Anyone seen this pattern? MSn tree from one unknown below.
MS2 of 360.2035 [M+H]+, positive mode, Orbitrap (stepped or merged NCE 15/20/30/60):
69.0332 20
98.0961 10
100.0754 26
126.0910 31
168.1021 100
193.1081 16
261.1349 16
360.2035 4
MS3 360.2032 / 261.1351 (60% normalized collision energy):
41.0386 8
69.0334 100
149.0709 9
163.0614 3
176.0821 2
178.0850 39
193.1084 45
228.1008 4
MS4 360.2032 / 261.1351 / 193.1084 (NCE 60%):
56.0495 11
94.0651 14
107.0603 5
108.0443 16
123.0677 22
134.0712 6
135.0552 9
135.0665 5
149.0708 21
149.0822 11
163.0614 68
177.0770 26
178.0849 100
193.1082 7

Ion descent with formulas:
C18H26N5O3+, minus C5H9NO gives C13H17N4O2+, minus C4H4O gives C9H13N4O+
FORMULA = C18H25N5O3
SMILES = C1CCCC(=O)N1C(C)CC(=O)Nc1nn(C)c2cc(C)n(C)c(=O)c12
